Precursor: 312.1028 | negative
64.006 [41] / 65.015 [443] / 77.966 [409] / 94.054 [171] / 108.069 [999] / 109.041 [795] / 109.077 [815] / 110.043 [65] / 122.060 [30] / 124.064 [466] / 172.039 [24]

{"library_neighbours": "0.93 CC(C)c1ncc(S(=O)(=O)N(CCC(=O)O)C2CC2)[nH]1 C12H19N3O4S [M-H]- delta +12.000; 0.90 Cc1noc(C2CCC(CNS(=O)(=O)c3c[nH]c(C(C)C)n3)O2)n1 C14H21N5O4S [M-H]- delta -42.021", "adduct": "[M-H]-", "candidate_formulas": "C13H19N3O4S (+1.4 ppm), C14H12FN7O (+4.3 ppm), C10H18ClF2N5O2 (-5.2 ppm), C12H22Cl2FN3O (-7.4 ppm); 46 CHNOPSFCl formulas within 10 ppm", "formula": "C13H19N3O4S", "smiles": "C1C2(C)CN(S(=O)(=O)c3c[nH]c(C(C)C)n3)C1(C(=O)O)C2", "instrument": "Bruker timsTOF Pro 2", "collision_energy": "60 eV", "ccs": "166.4"}
